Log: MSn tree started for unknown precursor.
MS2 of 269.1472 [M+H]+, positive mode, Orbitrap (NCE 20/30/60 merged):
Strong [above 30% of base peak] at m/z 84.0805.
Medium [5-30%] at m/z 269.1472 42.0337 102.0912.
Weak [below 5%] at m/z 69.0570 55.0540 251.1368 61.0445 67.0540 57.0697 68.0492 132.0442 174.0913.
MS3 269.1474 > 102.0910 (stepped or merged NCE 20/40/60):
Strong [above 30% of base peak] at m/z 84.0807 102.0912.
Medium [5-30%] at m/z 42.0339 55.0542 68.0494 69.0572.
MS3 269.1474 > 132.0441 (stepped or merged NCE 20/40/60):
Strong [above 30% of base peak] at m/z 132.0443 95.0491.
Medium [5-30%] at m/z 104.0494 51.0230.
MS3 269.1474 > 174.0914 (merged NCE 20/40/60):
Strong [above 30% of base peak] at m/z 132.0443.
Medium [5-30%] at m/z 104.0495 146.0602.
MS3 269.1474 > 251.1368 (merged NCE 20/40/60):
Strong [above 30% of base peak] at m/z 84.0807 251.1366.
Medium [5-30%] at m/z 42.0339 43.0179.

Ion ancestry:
C11H20F3N2O2+ -(C6H8F3NO)-> C5H12NO+
C11H20F3N2O2+ -(H2O)-> C11H18F3N2O+
Formula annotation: C11H19F3N2O2. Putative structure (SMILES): C1N(C(=O)NC(C(C)C)C(F)(F)F)CC1(O)CC.
